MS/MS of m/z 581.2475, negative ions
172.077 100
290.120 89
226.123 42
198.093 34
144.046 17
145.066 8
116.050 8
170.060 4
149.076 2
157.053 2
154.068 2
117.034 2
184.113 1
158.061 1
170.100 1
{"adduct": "[2M-H]-", "neutral_mass": "291.1271", "formula": "C16H18FNO3", "name": "1-{1-[(2-fluorophenyl)methyl]cyclopropanecarbonyl}pyrrolidine-3-carboxylic acid", "smiles": "O=C(O)C1CCN(C(=O)C2(Cc3ccccc3F)CC2)C1", "instrument": "Bruker timsTOF Pro 2", "collision_energy": "60 eV", "ccs": "235.3"}
